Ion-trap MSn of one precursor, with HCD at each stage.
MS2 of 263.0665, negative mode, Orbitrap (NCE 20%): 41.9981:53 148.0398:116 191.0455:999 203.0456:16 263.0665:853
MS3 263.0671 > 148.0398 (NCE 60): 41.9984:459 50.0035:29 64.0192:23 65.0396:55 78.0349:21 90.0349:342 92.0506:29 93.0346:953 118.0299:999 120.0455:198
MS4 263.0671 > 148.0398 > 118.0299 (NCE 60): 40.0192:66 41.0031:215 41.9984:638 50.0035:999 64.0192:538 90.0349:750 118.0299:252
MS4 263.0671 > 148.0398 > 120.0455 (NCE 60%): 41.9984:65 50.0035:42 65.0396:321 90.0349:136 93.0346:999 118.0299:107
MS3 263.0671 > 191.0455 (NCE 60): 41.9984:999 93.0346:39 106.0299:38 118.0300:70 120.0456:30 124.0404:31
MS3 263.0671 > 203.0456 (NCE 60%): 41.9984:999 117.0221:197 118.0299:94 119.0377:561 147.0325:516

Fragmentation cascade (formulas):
C12H11N2O5- -(C4H5NO3)-> C8H6NO2- -(CH2O)-> C7H4NO-
C12H11N2O5- -(C4H5NO3)-> C8H6NO2- -(CO)-> C7H6NO-
C12H11N2O5- -(C3H4O2)-> C9H7N2O3-
C12H11N2O5- -(C2H4O2)-> C10H7N2O3-
{"adduct": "[M-H]-", "formula": "C12H12N2O5", "smiles": "O=C(O)CCNC(=O)c1ccc2c(c1)OCC(=O)N2"}
